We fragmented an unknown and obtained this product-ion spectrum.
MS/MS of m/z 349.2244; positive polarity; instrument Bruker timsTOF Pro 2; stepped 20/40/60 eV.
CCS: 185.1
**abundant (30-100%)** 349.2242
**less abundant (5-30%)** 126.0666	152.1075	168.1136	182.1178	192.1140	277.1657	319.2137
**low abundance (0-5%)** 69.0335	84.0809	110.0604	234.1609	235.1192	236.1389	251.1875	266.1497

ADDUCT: [M+H]+
FORMULA: C18H28N4O3
NAME: 5-[methyl(propan-2-yl)amino]-2-[1-(3-methyloxetane-3-carbonyl)piperidin-3-yl]-2,3-dihydropyridazin-3-one
SMILES: CC(C)N(C)c1cnn(C2CCCN(C(=O)C3(C)COC3)C2)c(=O)c1
